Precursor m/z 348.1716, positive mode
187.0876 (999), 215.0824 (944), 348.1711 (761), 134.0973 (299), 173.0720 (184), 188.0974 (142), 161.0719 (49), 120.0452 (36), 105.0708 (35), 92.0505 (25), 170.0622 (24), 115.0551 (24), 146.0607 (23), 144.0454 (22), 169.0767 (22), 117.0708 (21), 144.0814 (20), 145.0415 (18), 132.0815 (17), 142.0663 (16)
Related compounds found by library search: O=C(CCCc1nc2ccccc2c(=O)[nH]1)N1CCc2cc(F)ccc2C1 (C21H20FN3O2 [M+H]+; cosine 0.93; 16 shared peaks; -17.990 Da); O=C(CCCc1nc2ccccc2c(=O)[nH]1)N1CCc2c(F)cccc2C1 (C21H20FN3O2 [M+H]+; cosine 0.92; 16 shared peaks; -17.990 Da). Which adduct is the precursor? [M+H]+. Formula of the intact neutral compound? C21H21N3O2. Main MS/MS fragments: 215.0824 C12H11N2O2+; 187.0876 C11H11N2O+; 134.0973 C9H12N+. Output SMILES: O=C(CCCc1nc2ccccc2c(=O)[nH]1)N1CCc2ccccc2C1. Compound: 2-[4-oxo-4-(1,2,3,4-tetrahydroisoquinolin-2-yl)butyl]-3,4-dihydroquinazolin-4-one. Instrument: Bruker timsTOF Pro 2. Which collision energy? stepped 20/40/60 eV. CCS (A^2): 188.0.
